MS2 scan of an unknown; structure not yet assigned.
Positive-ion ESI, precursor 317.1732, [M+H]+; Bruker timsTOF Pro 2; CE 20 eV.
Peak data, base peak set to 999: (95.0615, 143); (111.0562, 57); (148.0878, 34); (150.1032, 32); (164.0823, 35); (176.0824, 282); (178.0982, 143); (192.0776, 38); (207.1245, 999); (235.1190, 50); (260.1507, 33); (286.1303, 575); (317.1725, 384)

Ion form [M+H]+; neutral M computed as 317.1732 - 1.0073 = 316.1659.
Mass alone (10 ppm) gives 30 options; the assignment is C15H20N6O2, error +3.6 ppm, RDBE 9.
Key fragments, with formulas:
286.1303 C14H16N5O2+, loss of methylamine (CH5N)
235.1190 C11H15N4O2+, loss of C4H6N2
207.1245 C10H15N4O+, loss of C5H6N2O
178.0982 C9H12N3O+, loss of C6H9N3O
176.0824 C9H10N3O+, loss of C6H11N3O
111.0562 C5H7N2O+, loss of C10H14N4O
95.0615 C5H7N2+, loss of C10H14N4O2
Fragments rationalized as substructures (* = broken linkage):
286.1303 *C(=O)CC(NCc1nc(C2CC2)no1)C(*)c1ccnn1C
235.1190 *C1C(NCc2nc(C3CC3)no2)CC(=O)N1C
207.1245 *CNC1CC(=O)N(C)C1c1ccnn1C
178.0982 *C1CC(=O)N(C)C1c1ccnn1C
Record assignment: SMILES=CN1C(=O)CC(NCc2nc(C3CC3)no2)C1c1ccnn1C; formula=C15H20N6O2
